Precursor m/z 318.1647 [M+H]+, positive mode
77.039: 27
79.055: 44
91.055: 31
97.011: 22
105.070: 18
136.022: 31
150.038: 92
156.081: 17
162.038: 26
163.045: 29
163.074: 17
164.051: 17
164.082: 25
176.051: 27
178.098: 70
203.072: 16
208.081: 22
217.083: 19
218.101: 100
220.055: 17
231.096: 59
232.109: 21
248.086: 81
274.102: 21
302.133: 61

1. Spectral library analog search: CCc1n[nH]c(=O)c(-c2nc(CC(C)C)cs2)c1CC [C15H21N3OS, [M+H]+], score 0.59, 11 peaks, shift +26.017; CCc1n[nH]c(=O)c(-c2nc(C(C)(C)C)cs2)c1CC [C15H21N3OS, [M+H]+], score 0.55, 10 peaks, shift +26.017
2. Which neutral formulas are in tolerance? C14H21F6N (-1.2 ppm), C15H28NO2PS (-1.3 ppm), C9H25ClFN7S (+3.0 ppm), C17H23N3OS (+3.9 ppm), C16H22F3NO2 (-9.0 ppm); 29 CHNOPSFCl formulas within 10 ppm
3. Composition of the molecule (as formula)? C17H23N3OS
4. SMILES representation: CCc1n[nH]c(=O)c(-c2nc(C3CCCCC3)cs2)c1CC
5. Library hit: 4-(4-cyclohexyl-1,3-thiazol-2-yl)-5,6-diethyl-2,3-dihydropyridazin-3-one
6. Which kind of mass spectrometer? Bruker timsTOF Pro 2
7. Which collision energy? 60 eV
8. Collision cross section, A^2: 175.9
